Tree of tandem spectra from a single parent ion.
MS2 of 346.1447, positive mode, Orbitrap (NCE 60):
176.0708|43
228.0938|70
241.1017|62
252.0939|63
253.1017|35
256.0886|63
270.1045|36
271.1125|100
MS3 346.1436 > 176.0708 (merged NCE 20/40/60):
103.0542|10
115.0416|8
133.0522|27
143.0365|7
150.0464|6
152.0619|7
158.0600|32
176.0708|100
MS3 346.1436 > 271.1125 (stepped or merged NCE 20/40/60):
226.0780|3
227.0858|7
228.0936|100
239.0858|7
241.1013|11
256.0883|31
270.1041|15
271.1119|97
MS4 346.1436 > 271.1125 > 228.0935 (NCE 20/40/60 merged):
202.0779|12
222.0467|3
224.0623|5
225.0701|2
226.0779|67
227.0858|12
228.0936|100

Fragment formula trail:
C22H20NO3+ -(C12H10O)-> C10H10NO2+
C22H20NO3+ -(C2H5NO2)-> C20H15O+ -(C2H3O)-> C18H12+
1. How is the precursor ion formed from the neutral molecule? [M+H]+
2. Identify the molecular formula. C22H19NO3
3. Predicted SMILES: COc1ccc(C=CC(=O)NO)c(-c2ccc(-c3ccccc3)cc2)c1
4. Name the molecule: HDAC8-IN-1
